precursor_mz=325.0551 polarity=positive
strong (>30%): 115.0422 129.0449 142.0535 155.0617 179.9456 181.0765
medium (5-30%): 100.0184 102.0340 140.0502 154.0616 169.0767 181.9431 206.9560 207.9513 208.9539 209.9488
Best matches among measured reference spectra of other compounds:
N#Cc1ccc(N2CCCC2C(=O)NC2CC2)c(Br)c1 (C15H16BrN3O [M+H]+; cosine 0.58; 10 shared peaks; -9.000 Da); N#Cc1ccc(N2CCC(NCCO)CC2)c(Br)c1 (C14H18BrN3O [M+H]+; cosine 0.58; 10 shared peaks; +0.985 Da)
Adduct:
[M+H]+
Neutral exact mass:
324.0473
Which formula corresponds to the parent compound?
C14H17BrN2O2
In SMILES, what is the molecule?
COCC1CC(OC)CN1c1ccc(C#N)cc1Br
Instrument:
Bruker timsTOF Pro 2
Which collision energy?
60 eV
CCS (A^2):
162.2
